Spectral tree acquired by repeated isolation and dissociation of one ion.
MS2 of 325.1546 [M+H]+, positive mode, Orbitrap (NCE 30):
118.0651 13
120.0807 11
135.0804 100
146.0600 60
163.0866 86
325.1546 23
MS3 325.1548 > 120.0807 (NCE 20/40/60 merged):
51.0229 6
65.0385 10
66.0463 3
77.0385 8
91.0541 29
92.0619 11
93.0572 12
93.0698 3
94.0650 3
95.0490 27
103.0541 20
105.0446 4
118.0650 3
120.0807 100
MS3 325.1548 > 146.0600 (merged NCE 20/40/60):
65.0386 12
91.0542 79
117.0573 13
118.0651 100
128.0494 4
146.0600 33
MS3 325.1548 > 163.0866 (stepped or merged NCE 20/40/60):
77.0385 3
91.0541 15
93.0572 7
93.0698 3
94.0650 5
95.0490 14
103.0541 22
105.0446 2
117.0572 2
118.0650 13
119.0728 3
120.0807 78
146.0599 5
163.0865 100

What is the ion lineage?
C19H21N2O3+ -(C11H11NO3)-> C8H10N+
C19H21N2O3+ -(C10H13NO2)-> C9H8NO+
C19H21N2O3+ -(C10H10O2)-> C9H11N2O+
{"formula": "C19H20N2O3", "smiles": "COc1cc(CC(=O)Nc2cccc3c2CCNC3=O)ccc1C"}
